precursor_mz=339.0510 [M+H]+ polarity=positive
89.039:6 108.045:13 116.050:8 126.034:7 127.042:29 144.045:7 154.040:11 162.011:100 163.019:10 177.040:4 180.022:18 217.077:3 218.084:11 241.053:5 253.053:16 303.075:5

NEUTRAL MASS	338.0434
FORMULA	C16H10ClF3N2O
FRAGMENTS	303.075 C16H10F3N2O+; 253.053 C15H10ClN2+; 241.053 C14H10ClN2+; 218.084 C15H10N2+; 162.011 C9H5ClN+; 127.042 C9H5N+; 126.034 C9H4N+; 108.045 C6H6NO+
GROUPS	aniline nitrogen; benzene ring; pyridine; trifluoromethyl; aryl chloride
SMILES	FC(F)(F)Oc1ccc(Nc2ccc3cccc(Cl)c3n2)cc1
INSTRUMENT	Orbitrap ID-X
COLLISION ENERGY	75% (normalized)
